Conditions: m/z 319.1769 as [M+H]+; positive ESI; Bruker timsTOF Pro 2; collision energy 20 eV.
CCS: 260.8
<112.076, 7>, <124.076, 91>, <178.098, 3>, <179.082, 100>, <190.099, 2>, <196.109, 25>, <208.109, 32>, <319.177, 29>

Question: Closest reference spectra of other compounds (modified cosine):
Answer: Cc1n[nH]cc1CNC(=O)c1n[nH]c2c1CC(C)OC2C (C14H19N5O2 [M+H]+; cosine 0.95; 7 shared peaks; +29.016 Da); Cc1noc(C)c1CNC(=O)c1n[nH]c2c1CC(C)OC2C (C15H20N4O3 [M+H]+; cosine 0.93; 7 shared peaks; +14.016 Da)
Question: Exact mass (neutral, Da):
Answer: 318.1692
Question: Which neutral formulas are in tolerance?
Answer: C16H22N4O3 (+1.4 ppm), C16H30O2S2 (+2.8 ppm), C11H23ClN8O (+4.0 ppm), C14H19FN8 (-6.4 ppm); 24 CHNOPSFCl formulas within 10 ppm
Question: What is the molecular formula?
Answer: C16H22N4O3
Question: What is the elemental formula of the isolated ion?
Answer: C16H23N4O3+
Question: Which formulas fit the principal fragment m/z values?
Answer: 208.109 C10H14N3O2+, 196.109 C9H14N3O2+, 179.082 C9H11N2O2+, 124.076 C7H10NO+, 112.076 C6H10NO+
Question: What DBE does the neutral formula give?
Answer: 8
Question: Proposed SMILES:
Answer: CCc1onc(C)c1CNC(=O)c1n[nH]c2c1CC(C)OC2C
